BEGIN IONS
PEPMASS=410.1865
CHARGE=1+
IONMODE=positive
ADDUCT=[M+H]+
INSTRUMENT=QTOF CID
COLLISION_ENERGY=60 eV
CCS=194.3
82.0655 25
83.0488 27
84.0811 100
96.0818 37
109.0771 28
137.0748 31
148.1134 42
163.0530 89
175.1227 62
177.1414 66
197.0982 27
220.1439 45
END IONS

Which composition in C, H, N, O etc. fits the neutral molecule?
C18H27N5O4S
Can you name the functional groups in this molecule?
amide; aniline nitrogen; sulfonamide; benzene ring; piperidine
SMILES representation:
NC(=O)c1ccc(N2CCCCC2)c(NC(=O)C2CCN(S(N)(=O)=O)CC2)c1
